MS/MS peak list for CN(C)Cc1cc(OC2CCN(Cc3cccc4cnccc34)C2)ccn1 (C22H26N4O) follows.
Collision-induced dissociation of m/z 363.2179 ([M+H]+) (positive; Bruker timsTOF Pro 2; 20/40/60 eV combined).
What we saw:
BEGIN PEAKS
"142.0655","1000" = C10H8N+
"211.1236","253" = C14H15N2+
"363.2182","247" = C22H27N4O+
"115.0546","101"
"153.1026","75" = C8H13N2O+
"141.0578","33" = C10H7N+
END PEAKS
CCS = 178.4
